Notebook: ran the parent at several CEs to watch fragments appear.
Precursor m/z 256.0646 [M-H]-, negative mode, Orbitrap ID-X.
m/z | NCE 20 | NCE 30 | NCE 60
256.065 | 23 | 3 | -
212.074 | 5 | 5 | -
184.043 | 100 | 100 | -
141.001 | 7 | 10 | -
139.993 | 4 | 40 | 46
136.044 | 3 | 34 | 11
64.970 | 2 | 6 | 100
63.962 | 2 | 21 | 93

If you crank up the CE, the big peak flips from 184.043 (C8H10NO2S-) to 64.970 (HO2S-).
- Main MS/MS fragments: 184.043 C8H10NO2S-; 139.993 C6H4O2S-; 136.044 C4H10NO2S-; 64.970 HO2S-; 63.962 O2S-
- Which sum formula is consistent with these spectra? C11H15NO4S
- Any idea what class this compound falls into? Benzenoids > Benzene and substituted derivatives > Benzenesulfonamides
- Which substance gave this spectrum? Etebenecid
- Predicted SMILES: CCN(CC)S(=O)(=O)c1ccc(C(=O)O)cc1
